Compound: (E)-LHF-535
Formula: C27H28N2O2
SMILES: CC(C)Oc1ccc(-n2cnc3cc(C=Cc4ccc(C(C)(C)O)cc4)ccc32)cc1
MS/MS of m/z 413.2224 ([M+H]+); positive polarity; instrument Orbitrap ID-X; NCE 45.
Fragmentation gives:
79.054:2 81.070:2 93.070:3 107.085:4 135.117:87 275.213:4 353.166:100 371.177:44 395.214:10 413.225:19
